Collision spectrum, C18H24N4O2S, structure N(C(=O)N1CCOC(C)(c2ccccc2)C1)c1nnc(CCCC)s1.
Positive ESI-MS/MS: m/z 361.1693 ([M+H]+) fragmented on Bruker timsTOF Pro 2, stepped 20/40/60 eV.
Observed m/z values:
84.0816[3] C5H10N+
91.0549[2] C7H7+
100.9810[2]
115.0549[3] C9H7+
117.0700[5] C9H9+
135.0811[3] C9H11O+
140.9998[5]
141.0489[2] C6H9N2S+
158.0751[2] C6H12N3S+
178.1231[25] C11H16NO+
184.0547[100] C7H10N3OS+
361.1706[60] C18H25N4O2S+
